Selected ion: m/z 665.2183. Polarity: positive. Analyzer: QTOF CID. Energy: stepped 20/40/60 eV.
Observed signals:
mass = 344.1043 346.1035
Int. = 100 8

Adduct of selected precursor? [2M+Na]+
What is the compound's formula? C15H19N3O3S
Unsaturation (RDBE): 8
